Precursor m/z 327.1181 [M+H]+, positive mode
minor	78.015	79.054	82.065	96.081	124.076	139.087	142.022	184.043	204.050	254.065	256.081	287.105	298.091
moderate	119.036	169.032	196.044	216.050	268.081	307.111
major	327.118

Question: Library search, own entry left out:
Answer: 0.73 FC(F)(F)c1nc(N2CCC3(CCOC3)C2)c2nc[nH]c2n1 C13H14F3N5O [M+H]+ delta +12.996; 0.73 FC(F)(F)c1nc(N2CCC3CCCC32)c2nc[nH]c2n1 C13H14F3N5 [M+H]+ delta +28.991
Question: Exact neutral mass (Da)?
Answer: 326.1103
Question: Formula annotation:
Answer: C13H13F3N6O
Question: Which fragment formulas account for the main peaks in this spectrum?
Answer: 307.111 C13H13F2N6O+, 268.081 C11H9F3N5+, 216.050 C7H5F3N5+, 204.050 C6H5F3N5+, 169.032 C6H3F2N4+, 139.087 C7H11N2O+
Question: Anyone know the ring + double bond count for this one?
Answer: 9
Question: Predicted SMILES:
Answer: O=C1CC2(CCN(c3nc(C(F)(F)F)nc4[nH]cnc34)C2)CN1
Question: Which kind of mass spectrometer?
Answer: Bruker timsTOF Pro 2
Question: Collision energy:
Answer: stepped 20/40/60 eV
Question: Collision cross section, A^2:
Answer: 173.2
